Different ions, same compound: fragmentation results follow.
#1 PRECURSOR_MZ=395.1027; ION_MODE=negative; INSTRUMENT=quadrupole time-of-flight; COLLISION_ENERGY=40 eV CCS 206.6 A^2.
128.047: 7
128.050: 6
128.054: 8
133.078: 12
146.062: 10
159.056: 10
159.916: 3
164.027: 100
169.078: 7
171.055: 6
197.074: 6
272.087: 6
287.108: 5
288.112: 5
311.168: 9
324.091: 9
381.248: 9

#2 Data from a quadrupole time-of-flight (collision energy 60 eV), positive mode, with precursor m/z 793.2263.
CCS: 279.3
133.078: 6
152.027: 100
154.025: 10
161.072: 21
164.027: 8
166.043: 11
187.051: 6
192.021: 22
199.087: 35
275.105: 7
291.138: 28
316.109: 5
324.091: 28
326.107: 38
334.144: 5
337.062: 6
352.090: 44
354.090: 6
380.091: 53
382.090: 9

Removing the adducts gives 396.1100 from 395.1027 as [M-H]-, 396.1095 from 793.2263 as [2M+H]+.
Formula	C19H17ClN6O2
Fragments	from the [M-H]- precursor, 324.091 C18H15ClN3O-, 159.056 C9H7N2O-, 146.062 C9H8NO-, 133.078 C8H9N2-, 128.050 C9H6N-
Smiles	Cc1c(C(=O)Nc2ccc3c(c2)N(C(N)=O)CC3)nnn1-c1ccccc1Cl
